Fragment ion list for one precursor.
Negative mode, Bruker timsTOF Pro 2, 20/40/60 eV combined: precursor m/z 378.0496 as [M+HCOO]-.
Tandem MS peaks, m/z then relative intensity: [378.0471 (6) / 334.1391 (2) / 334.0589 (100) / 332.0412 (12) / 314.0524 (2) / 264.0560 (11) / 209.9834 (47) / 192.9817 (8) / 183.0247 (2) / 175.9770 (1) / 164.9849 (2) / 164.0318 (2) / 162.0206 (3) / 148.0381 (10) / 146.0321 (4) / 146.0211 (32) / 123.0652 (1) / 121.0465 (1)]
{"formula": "C11H10F3N5O2S", "smiles": "O=S(=O)(c1ccc(C(F)(F)F)nc1)N1CCn2cnnc2C1"}
